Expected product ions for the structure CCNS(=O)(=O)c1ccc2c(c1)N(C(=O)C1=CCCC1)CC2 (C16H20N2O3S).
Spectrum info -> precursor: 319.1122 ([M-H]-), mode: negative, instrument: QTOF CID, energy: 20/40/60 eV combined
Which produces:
strong: 225.0703 [C10H13N2O2S-]
medium: 108.0128 [C2H6NO2S-] 181.0199 [C8H7NO2S-] 117.0587 [C8H7N-] 319.1109 [C16H19N2O3S-]
weak: 183.0682 [C12H9NO-] 63.9635 [O2S-]
